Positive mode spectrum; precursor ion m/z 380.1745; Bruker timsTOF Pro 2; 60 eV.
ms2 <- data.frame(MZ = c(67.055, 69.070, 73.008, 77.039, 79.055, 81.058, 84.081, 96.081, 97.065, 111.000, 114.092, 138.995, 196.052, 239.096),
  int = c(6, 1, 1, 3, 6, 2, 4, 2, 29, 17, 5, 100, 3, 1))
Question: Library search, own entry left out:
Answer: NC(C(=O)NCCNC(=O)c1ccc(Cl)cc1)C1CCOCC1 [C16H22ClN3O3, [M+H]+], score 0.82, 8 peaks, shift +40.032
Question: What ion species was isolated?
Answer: [M+H]+
Question: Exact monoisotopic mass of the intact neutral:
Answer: 379.1663
Question: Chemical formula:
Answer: C19H26ClN3O3
Question: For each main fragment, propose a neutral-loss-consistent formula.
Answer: 138.995 C7H4ClO+; 111.000 C6H4Cl+; 97.065 C6H9O+
Question: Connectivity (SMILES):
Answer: NC(C(=O)N1CCCN(C(=O)c2ccc(Cl)cc2)CC1)C1CCOCC1
